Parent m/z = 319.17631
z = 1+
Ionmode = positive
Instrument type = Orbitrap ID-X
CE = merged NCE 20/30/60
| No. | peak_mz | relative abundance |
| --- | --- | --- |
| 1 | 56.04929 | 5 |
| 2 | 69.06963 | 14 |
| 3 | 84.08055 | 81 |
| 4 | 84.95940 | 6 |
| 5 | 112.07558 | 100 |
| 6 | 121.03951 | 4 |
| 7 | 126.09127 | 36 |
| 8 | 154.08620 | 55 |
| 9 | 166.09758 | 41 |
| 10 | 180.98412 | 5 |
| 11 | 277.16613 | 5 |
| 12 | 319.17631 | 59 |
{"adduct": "[M+H]+", "neutral_mass": "318.1692", "precursor_ion": "C16H23N4O3+", "fragments": "277.16613 C14H21N4O2+, 166.09758 C8H12N3O+, 154.08620 C8H12NO2+, 126.09127 C7H12NO+, 112.07558 C6H10NO+, 84.08055 C5H10N+, 69.06963 C5H9+, 56.04929 C3H6N+", "neutral_losses": "C2H2O (ketene) to 277.16613", "diagnostic_ions": "84.08055 = tetrahydropyridinium (piperidine type)", "formula": "C16H22N4O3", "rdbe": "8", "groups": "amide; pyridine; piperidine", "smiles": "CC(=O)N1CCCC(C(=O)Nc2cc(C(=O)N(C)C)ccn2)C1"}
